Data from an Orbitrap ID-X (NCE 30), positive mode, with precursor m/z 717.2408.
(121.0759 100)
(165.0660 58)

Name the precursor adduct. [M]+
What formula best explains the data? C35H35F2N8O5S+
Class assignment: Organic acids and derivatives > Carboxylic acids and derivatives > Amino acids, peptides, and analogues
Tentative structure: CNCC(=O)OCc1cccnc1N(C)C(=O)OC(C)[n+]1cnn(CC(O)(c2cc(F)ccc2F)C(C)c2nc(-c3ccc(C#N)cc3)cs2)c1
Name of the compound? Isavuconazonium
